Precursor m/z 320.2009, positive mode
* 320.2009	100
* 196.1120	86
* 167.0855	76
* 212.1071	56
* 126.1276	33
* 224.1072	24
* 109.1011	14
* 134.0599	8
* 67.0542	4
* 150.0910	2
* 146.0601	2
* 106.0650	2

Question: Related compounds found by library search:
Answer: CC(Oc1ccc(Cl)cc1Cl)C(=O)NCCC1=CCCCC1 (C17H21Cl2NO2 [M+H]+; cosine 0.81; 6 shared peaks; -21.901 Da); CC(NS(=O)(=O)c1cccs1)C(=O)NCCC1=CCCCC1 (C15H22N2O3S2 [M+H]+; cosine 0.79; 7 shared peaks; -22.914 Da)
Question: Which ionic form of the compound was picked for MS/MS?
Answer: [M+H]+
Question: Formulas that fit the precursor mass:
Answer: C22H25NO (0.0 ppm), C14H26F5NO (+0.5 ppm), C14H27ClFN5 (-0.9 ppm), C19H26FNO2 (-3.6 ppm), C17H25F4N (+4.1 ppm); 9 CHNOPSFCl formulas within 5 ppm
Question: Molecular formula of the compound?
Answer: C22H25NO
Question: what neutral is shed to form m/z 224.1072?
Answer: C7H12
Question: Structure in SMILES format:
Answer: O=C(NCCC1=CCCCC1)C(c1ccccc1)c1ccccc1
Question: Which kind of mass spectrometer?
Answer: Orbitrap ID-X
Question: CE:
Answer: 20% (normalized)
